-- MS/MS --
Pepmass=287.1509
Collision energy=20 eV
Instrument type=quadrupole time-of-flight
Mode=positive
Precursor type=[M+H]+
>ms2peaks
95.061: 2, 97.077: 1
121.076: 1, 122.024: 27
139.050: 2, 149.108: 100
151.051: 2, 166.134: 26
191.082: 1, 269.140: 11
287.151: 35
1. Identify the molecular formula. C15H18N4O2
2. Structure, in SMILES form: Cn1nccc1C1CCCCN1C(=O)c1ccc[nH]c1=O
